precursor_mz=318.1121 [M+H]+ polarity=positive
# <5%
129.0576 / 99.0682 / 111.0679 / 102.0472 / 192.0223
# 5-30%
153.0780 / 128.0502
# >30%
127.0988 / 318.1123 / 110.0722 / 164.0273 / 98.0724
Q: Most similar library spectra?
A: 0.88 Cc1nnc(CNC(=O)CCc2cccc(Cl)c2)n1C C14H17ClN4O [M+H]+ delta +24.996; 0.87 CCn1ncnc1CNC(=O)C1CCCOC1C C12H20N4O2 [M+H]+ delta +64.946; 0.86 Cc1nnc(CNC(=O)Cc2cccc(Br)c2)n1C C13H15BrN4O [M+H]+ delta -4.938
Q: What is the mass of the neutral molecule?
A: 317.1043
Q: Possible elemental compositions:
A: C15H16ClN5O (+1.5 ppm), C14H16N5O2P (+2.1 ppm), C12H16FN3O6 (+7.9 ppm), C10H18F3N3O3S (+8.6 ppm), C9H23N3O5S2 (-9.7 ppm); 55 CHNOPSFCl formulas within 10 ppm
Q: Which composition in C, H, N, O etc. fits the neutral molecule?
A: C15H16ClN5O
Q: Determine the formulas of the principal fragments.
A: 164.0273 C9H7ClN+, 129.0576 C9H7N+, 128.0502 C9H6N+, 127.0988 C5H11N4+, 110.0722 C5H8N3+, 98.0724 C4H8N3+
Q: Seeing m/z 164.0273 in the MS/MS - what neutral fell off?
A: C6H10N4O
Q: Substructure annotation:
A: amide; benzene ring; indole; aryl chloride
Q: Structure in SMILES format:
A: O=C(Cc1c[nH]c2cc(Cl)ccc12)NCc1nnc(C)n1C
Q: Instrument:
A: Bruker timsTOF Pro 2
Q: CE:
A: stepped 20/40/60 eV
Q: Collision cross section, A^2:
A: 231.6
